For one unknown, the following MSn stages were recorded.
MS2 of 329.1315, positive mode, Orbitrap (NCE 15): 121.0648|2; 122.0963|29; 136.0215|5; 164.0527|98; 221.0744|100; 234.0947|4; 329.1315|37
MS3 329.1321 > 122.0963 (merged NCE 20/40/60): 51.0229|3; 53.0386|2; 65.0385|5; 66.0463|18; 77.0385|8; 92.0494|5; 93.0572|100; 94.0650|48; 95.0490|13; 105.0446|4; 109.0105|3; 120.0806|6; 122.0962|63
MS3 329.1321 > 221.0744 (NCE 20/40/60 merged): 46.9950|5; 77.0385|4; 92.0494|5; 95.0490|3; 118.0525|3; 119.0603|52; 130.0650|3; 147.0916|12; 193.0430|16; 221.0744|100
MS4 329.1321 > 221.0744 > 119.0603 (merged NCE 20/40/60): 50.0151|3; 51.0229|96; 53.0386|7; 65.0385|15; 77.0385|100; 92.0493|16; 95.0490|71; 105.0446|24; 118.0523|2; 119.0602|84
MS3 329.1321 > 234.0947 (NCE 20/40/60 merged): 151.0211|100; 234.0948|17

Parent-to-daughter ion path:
C18H21N2O2S+ -(C10H9NO2S)-> C8H12N+
C18H21N2O2S+ -(C7H8O)-> C11H13N2OS+
The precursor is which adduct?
[M+H]+
What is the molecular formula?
C18H20N2O2S
Give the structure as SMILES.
CCN(C(=S)NC(=O)COc1ccc(C)cc1)c1ccccc1
